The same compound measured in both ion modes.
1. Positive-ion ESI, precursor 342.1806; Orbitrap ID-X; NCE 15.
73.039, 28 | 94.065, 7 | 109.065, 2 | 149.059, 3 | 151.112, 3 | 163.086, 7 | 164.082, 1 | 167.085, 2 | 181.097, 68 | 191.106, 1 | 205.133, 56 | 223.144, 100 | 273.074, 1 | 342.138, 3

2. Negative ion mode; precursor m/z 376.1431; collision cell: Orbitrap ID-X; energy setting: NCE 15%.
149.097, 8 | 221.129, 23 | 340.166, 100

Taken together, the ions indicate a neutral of 341.1733 from 342.1806 as [M+H]+, 341.1737 from 376.1431 as [M+Cl]-.
{"formula": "C19H23N3O3", "fragments": "from the [M+Cl]- precursor, 340.166 C19H22N3O3-; 221.129 C12H17N2O2-; 149.097 C10H13O-", "smiles": "Cc1ccc(C(C)C)c(OCC(=O)NNC(=O)Nc2ccccc2)c1", "name": "2-[(2-isopropyl-5-methylphenoxy)acetyl]-N-phenylhydrazinecarboxamide"}
